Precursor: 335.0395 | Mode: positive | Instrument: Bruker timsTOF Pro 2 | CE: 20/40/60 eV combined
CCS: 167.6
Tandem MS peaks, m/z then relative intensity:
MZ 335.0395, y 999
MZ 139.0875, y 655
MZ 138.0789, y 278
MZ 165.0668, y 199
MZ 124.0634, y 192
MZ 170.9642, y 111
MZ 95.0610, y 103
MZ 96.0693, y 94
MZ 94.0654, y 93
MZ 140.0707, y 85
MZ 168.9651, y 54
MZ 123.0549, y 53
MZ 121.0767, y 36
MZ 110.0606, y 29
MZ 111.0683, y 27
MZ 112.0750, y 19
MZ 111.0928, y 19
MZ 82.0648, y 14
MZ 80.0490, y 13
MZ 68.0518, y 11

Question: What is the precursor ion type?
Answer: [M+H]+
Question: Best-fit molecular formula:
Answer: C15H15BrN2O2
Question: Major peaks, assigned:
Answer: 165.0668 C8H9N2O2+, 139.0875 C7H11N2O+, 138.0789 C7H10N2O+, 124.0634 C6H8N2O+, 95.0610 C5H7N2+
Question: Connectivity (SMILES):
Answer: Cc1cc(=O)n(C)cc1NC(=O)Cc1ccccc1Br
Question: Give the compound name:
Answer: 2-(2-bromophenyl)-N-(1,4-dimethyl-6-oxo-1,6-dihydropyridin-3-yl)acetamide
